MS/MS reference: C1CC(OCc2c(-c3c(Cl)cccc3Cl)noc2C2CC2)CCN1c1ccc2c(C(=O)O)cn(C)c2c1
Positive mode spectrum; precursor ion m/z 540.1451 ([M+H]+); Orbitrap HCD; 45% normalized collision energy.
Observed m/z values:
Big peaks [>30%]: [212.003 [C10H8Cl2N+]]
Mid-size peaks [5-30%]: [67.054 [C5H7+]	69.034 [C4H5O+]	171.972	197.987 [C9H6Cl2N+]	203.082 [C11H11N2O2+]	231.045	238.019 [C12H10Cl2N+]	266.014 [C13H10Cl2NO+]	274.132]
Small peaks [<5%]: [95.049 [C6H7O+]	249.055]
